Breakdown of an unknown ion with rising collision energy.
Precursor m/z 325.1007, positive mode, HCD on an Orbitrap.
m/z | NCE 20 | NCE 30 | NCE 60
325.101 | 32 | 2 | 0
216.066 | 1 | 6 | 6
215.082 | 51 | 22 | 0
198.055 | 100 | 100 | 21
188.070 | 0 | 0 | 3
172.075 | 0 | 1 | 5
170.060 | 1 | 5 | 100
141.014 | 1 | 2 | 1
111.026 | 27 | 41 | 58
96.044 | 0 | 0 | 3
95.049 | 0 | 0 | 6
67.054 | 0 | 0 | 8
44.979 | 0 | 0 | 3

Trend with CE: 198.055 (C12H8NO2+) dominant early, 170.060 (C11H8NO+) dominant late.
{"adduct": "[M+H]+", "fragments": "215.082 C12H11N2O2+; 198.055 C12H8NO2+; 170.060 C11H8NO+; 111.026 C6H7S+", "formula": "C18H16N2O2S", "smiles": "O=C(NCCc1cccs1)c1cccc(Oc2ccccn2)c1"}
